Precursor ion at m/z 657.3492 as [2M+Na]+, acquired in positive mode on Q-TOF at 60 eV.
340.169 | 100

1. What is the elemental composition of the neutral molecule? C19H24FNO2
2. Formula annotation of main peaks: 340.169 C19H24FNNaO2+
